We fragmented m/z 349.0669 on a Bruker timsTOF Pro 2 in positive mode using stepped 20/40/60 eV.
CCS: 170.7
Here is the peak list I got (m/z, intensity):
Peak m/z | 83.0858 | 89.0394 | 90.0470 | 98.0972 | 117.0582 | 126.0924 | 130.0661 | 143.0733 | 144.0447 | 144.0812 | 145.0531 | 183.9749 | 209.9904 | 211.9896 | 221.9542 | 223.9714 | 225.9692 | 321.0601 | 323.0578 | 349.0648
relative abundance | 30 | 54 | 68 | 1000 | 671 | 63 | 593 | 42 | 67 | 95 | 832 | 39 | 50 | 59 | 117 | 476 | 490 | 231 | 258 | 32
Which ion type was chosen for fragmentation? [M+H]+. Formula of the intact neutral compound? C15H17BrN4O. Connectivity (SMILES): O=C(c1cn(-c2ccccc2Br)nn1)N1CCCCCC1.
